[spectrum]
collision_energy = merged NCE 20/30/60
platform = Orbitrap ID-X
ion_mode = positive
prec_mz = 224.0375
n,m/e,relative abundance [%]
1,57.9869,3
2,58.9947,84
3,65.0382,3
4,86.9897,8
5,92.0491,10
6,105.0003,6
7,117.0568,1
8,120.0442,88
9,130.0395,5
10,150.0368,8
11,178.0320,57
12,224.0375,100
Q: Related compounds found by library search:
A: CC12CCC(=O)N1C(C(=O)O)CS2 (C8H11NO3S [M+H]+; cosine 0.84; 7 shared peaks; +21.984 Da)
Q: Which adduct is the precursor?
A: [M+H]+
Q: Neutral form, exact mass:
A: 223.0303
Q: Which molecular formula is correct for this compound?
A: C10H9NO3S
Q: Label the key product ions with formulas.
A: 178.0320 C9H8NOS+, 120.0442 C7H6NO+, 92.0491 C6H6N+, 86.9897 C3H3OS+, 58.9947 C2H3S+
Q: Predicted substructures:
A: carboxylic acid, phenol, thioether, benzene ring
Q: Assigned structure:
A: O=C(O)C1CSC(c2ccccc2O)=N1
Q: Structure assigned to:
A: Dihydroaeruginoic acid
Q: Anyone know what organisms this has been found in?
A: Zymoseptoria tritici, Septoria tritici
